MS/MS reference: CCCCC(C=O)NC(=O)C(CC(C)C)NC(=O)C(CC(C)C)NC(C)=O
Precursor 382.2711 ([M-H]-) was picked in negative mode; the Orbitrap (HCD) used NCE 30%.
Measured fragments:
Mass,RA,Ion
41.9984,41,CNO-
58.0297,157,C2H4NO-
100.0767,131,C5H10NO-
140.0717,82,C7H10NO2-
154.0873,93,C8H12NO2-
171.1142,31,C8H15N2O2-
172.0981,43,
208.1339,133,C12H18NO2-
223.1812,105,C13H23N2O-
225.1604,149,C12H21N2O2-
227.1760,610,C12H23N2O2-
239.1761,109,C13H23N2O2-
267.1707,47,C14H23N2O3-
270.2181,82,C14H28N3O2-
281.1864,130,C15H25N2O3-
312.2649,70,C17H34N3O2-
322.2491,32,C18H32N3O2-
340.2590,1000,C18H34N3O3-
364.2588,33,C20H34N3O3-
382.2697,698,C20H36N3O4-
